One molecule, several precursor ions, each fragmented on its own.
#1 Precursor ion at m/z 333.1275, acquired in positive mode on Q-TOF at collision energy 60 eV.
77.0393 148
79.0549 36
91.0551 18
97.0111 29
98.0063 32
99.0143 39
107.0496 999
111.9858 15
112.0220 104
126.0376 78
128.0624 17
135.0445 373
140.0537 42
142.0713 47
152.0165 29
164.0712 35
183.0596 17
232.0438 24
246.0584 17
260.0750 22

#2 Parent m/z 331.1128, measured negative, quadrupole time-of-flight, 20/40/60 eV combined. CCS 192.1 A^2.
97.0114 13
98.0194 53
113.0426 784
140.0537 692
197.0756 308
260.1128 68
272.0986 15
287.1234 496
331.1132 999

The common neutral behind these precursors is 332.1202 from 333.1275 as [M+H]+; 332.1201 from 331.1128 as [M-H]-.
What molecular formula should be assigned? C17H20N2O3S. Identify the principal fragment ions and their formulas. from the [M+H]+ precursor, 140.0537 C7H10NS+, 135.0445 C8H7O2+, 126.0376 C6H8NS+, 107.0496 C7H7O+, 77.0393 C6H5+. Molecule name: 4-{[1-(4-tert-butyl-1,3-thiazol-5-yl)-N-methylformamido]methyl}benzoic acid. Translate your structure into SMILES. CN(Cc1ccc(C(=O)O)cc1)C(=O)c1scnc1C(C)(C)C.
